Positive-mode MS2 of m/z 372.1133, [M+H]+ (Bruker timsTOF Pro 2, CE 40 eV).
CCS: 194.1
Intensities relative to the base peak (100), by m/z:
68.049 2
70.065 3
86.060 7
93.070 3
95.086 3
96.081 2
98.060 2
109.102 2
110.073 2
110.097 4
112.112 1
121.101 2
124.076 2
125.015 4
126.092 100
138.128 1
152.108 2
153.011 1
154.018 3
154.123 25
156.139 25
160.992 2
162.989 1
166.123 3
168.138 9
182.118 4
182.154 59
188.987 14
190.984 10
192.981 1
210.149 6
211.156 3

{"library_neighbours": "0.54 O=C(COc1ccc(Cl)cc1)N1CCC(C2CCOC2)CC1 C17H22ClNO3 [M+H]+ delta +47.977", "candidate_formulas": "C18H23Cl2NO3 (+1.4 ppm), C13H21F3N3O2PS (+4.3 ppm), C10H20F3NO10 (+5.6 ppm); 114 CHNOPSFCl formulas within 10 ppm", "formula": "C18H23Cl2NO3", "fragments": "182.154 C11H20NO+, 156.139 C9H18NO+, 126.092 C7H12NO+", "groups": "amide; benzene ring; pyrrolidine; aryl chloride", "smiles": "CC(Oc1cc(Cl)cc(Cl)c1)C(=O)N1CCC(C2CCOCC2)C1"}
